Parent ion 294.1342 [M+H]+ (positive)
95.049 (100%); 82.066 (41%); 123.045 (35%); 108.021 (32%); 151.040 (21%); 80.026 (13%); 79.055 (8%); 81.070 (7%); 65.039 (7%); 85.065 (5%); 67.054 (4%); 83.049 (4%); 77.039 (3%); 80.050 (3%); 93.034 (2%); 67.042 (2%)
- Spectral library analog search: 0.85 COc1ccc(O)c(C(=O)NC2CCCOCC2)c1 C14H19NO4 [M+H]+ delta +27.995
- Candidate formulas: C8H19N7O3S (-0.3 ppm), C15H19NO5 (+2.0 ppm), C15H20ClN3O (-8.8 ppm); 22 CHNOPSFCl formulas within 10 ppm
- Top-ranked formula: C15H19NO5
- Note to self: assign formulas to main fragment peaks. 151.040 C8H7O3+, 123.045 C7H7O2+, 108.021 C6H4O2+, 95.049 C6H7O+, 82.066 C5H8N+
- Structural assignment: COc1ccc(O)c(C(=O)N2CCC(CC(=O)O)CC2)c1
- Name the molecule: 2-[1-(2-hydroxy-5-methoxybenzoyl)piperidin-4-yl]acetic acid
- MS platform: Bruker timsTOF Pro 2
- CE: 60 eV
- CCS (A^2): 169.1
